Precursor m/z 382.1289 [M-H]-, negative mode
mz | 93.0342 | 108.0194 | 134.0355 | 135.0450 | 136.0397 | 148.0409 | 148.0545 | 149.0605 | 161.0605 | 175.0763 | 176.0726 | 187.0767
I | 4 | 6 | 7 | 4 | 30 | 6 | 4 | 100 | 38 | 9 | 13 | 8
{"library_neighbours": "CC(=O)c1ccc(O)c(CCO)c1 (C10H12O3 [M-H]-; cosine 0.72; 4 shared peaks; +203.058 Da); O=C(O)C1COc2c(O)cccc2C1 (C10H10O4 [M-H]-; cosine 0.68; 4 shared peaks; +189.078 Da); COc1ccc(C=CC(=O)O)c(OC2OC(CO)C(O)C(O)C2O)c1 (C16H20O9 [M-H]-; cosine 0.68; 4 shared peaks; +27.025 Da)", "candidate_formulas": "C21H21NO6 (-1.9 ppm), C13H22FN3O9 (+5.7 ppm), C12H25F4N3O2S2 (+9.8 ppm); 101 CHNOPSFCl formulas within 10 ppm", "formula": "C21H21NO6", "smiles": "O=C(O)COc1cccc(C(=O)N2CCCC2c2cccc3c2OCCO3)c1", "name": "2-{3-[2-(2,3-dihydro-1,4-benzodioxin-5-yl)pyrrolidine-1-carbonyl]phenoxy}acetic acid", "instrument": "Bruker timsTOF Pro 2", "collision_energy": "60 eV", "ccs": "197.8"}
